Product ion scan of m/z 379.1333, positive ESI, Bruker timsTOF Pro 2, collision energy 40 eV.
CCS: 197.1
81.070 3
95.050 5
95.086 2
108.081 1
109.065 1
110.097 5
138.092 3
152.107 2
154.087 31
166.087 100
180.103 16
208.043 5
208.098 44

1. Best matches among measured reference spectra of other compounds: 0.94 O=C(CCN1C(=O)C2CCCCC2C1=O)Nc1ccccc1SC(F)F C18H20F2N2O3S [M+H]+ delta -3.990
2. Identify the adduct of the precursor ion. [M+H]+
3. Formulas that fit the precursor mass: C18H22N2O5S (+2.9 ppm), C15H26N2O5S2 (-6.1 ppm), C15H18N6O6 (-7.3 ppm), C13H26Cl2F2N4S (+9.8 ppm); 132 CHNOPSFCl formulas within 10 ppm
4. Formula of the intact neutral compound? C18H22N2O5S
5. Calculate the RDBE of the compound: 9
6. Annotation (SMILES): CS(=O)(=O)c1cccc(NC(=O)CCN2C(=O)C3CCCCC3C2=O)c1
